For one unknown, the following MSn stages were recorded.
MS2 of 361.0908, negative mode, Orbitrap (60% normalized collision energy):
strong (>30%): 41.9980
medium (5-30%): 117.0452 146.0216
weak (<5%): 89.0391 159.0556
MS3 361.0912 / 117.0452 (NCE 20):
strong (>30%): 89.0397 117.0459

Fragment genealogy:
C17H12F3N4O2-, minus C10H7F3N2O2 gives C7H5N2-
Precursor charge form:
[M-H]-
Deduce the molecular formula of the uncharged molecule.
C17H13F3N4O2
Q: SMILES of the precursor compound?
O=C(NCCc1nnc(-c2ccccc2)o1)c1ccnc(C(F)(F)F)c1
